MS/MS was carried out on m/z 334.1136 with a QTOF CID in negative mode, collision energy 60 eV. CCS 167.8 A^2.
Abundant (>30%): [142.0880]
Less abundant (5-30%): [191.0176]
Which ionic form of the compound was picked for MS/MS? [M-H]-. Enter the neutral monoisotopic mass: 335.1205. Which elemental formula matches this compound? C12H16F3N5O3. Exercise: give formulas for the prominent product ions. 142.0880 C7H12NO2-. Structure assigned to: 3-methyl-1-({[3-(trifluoromethyl)-1H-1,2,4-triazol-5-yl]methyl}carbamoyl)piperidine-4-carboxylic acid. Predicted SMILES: c1(C(F)(F)F)n[nH]c(CNC(=O)N2CCC(C(=O)O)C(C)C2)n1.
